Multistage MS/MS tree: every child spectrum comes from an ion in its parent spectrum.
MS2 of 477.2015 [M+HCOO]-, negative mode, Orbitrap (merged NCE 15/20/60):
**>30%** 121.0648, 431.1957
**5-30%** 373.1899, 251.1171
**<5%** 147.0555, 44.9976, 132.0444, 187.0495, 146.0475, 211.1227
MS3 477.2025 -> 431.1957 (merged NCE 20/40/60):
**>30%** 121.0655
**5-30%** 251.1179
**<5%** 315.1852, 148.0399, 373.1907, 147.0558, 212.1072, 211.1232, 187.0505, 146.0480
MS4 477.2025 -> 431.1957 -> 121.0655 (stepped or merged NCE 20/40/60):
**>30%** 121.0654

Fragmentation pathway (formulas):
C27H29N2O6- -(CH2O2)-> C26H27N2O4- -(C18H18N2O3)-> C8H9O-
1. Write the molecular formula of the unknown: C26H28N2O4
2. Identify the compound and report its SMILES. Cc1cccc(C)c1OCC(=O)Nc1cccc(NC(=O)COc2c(C)cccc2C)c1
